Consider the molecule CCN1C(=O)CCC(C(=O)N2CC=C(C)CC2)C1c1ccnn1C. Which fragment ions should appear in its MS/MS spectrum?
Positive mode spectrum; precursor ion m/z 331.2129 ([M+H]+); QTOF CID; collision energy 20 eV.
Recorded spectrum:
tall (above 30% of base peak): m/z 234.1245 [C12H16N3O2+], 331.2132 [C18H27N4O2+]
medium (5-30%): m/z 82.0653 [C5H8N+], 189.0666 [C10H9N2O2+], 286.1553 [C16H20N3O2+]
short (below 5%): m/z 96.0811 [C6H10N+], 124.0762 [C7H10NO+], 138.1031 [C7H12N3+], 191.0814 [C10H11N2O2+], 249.1601 [C14H21N2O2+]
